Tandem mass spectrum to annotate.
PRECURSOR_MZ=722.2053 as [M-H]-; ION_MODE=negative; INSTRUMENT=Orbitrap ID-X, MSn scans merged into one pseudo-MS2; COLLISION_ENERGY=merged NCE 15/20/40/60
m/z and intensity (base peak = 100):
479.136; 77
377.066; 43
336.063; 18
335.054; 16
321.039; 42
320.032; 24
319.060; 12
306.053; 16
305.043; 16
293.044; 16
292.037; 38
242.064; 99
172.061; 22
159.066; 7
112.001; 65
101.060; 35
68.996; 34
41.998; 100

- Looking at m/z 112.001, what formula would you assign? C2HF3NO-
- From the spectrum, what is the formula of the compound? C34H36F3NO13
- Class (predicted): Anthracyclines
- Which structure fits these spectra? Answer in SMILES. CCCCC(=O)OCC(=O)C1(O)Cc2c(O)c3c(c(O)c2C(OC2CC(NC(=O)C(F)(F)F)C(O)C(C)O2)C1)C(=O)c1c(OC)cccc1C3=O
- Compound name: Valrubicin
